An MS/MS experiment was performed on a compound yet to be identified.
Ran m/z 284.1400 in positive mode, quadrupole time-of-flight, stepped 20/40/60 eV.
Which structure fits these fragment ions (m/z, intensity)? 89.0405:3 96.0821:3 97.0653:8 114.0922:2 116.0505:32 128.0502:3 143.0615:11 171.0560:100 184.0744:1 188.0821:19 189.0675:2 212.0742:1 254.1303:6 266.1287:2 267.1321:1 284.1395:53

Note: [M+H-CH3OH]+ assumed; M = 284.1400 + 31.0189 = 315.1589 Da.
Note: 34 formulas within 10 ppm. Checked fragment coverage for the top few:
C8H23FN7O3P +1.7 ppm, 98%
C17H21N3O3 +2.1 ppm, 96%
C9H25N5O5S +4.1 ppm, 80%
C10H18FN9O2 +6.9 ppm, 99%
Equal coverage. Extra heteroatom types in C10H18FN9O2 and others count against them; C17H21N3O3 stands (+2.1 ppm, RDBE 9).
Fragments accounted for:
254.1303 C15H16N3O+, loss of formaldehyde (CH2O)
188.0821 C10H10N3O+, loss of C6H8O
171.0560 C10H7N2O+, loss of C6H11NO
143.0615 C9H7N2+, loss of C7H11NO2
128.0502 C9H6N+, loss of C7H12N2O2
97.0653 C6H9O+, loss of C10H9N3O
96.0821 C6H10N+, loss of C10H8N2O2
Spectrum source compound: COC1(CNC(=O)c2c[nH]c(-c3ccccc3)n2)CCOCC1, C17H21N3O3.
